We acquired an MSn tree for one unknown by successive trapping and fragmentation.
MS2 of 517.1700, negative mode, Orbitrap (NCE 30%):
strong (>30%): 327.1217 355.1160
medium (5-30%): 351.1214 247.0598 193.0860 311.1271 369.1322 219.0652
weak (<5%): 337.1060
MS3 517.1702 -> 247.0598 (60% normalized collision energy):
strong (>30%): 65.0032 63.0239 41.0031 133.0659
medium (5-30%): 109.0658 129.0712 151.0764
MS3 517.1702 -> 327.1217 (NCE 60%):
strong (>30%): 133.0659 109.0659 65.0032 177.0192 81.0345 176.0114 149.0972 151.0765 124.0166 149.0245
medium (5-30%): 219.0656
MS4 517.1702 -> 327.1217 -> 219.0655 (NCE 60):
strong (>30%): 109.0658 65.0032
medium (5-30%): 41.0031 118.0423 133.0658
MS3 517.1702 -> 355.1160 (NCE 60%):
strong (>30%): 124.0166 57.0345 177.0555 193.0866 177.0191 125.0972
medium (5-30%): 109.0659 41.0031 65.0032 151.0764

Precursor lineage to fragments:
C26H29O11- -(C13H18O6)-> C13H11O5-
C26H29O11- -(C7H10O6)-> C19H19O5- -(C7H8O)-> C12H11O4-
C26H29O11- -(C6H10O5)-> C20H19O6-
{"adduct": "[M-H]-", "formula": "C26H30O11", "class": "Flavonoid glycosides", "np_class": "Shikimates and Phenylpropanoids / Flavonoids", "name": "Phellamurin", "smiles": "CC(C)=CCc1c(OC2OC(CO)C(O)C(O)C2O)cc(O)c2c1OC(c1ccc(O)cc1)C(O)C2=O", "main_family": "Rutaceae"}
